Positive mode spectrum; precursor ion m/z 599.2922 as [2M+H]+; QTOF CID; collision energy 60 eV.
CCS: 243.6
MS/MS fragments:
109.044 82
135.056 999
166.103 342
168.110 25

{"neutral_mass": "299.1434", "precursor_ion": "C34H37F2N6O2+", "fragments": "135.056 C7H7N2O+; 109.044 C7H6F+", "diagnostic_ions": "109.044 = fluorobenzyl", "formula": "C17H18FN3O", "rdbe": "10", "groups": "amide; benzene ring; pyrazole; aryl fluoride", "smiles": "O=C(NC1(Cc2ccc(F)cc2)CC1)c1n[nH]c2c1CCC2", "name": "N-{1-[(4-fluorophenyl)methyl]cyclopropyl}-1H,4H,5H,6H-cyclopenta[c]pyrazole-3-carboxamide"}
